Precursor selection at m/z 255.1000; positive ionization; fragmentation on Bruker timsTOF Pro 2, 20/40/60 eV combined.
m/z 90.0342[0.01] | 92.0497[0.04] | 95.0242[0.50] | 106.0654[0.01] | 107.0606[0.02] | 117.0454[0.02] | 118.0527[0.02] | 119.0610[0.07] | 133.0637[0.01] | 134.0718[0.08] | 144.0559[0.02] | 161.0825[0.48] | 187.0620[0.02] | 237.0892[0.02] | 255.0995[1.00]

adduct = [M+H]+
candidate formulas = C11H23ClS2 (-1.0 ppm), C12H10N6O (+4.4 ppm), C6H12F2N6O3 (-4.6 ppm), C11H17F3OS (-9.8 ppm); 26 CHNOPSFCl formulas within 10 ppm
formula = C12H10N6O
precursor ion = C12H11N6O+
smiles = [nH]1cnnc1-c1cccc(NC(=O)c2cn[nH]c2)c1
name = N-[3-(4H-1,2,4-triazol-3-yl)phenyl]-1H-pyrazole-4-carboxamide
